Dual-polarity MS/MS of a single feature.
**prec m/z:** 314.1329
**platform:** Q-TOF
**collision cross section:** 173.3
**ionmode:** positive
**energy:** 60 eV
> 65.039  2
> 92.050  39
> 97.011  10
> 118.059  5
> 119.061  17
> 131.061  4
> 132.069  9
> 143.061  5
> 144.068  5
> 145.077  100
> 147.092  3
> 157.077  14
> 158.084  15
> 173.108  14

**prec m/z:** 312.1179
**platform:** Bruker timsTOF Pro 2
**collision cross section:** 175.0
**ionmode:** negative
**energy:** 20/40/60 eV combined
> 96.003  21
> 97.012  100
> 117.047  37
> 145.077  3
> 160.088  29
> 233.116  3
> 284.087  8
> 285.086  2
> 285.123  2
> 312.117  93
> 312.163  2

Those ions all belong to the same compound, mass 313.1256 from 314.1329 as [M+H]+, 313.1252 from 312.1179 as [M-H]-.
Best-fit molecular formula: C17H19N3OS
Can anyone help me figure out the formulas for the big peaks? from the [M-H]- precursor, 284.087 C15H14N3OS-, 160.088 C9H10N3-, 117.047 C7H5N2-, 97.012 C5H5S-, 96.003 C5H4S-
Identify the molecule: N-[1-(1-ethyl-1H-1,3-benzodiazol-2-yl)ethyl]-2-(thiophen-2-yl)acetamide
Give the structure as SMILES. CCn1c(C(C)NC(=O)Cc2cccs2)nc2ccccc21
